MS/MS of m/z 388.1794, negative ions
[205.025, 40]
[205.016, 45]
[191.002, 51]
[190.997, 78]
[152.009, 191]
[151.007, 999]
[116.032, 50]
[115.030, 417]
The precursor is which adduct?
[M-H]-
Molecular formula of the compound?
C21H28ClN3O2
Note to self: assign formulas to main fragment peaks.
191.002 C9H4ClN2O-, 151.007 C7H4ClN2-, 115.030 C7H3N2-
Annotation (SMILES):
N#Cc1ccc(NC(=O)CCN2CCCCC2C2CCCCC2O)cc1Cl
Instrument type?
Bruker timsTOF Pro 2
Which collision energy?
60 eV
CCS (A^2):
206.7
